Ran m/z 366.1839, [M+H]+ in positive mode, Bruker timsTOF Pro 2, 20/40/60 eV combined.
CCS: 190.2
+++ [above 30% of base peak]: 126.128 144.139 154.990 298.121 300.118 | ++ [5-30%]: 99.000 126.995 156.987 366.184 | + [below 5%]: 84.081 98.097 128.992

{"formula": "C20H28ClNO3", "smiles": "Clc1ccc(OC2CCCC2)c(C(=O)N2CCC(CO)(CCC)C2)c1", "name": "{1-[5-chloro-2-(cyclopentyloxy)benzoyl]-3-propylpyrrolidin-3-yl}methanol"}
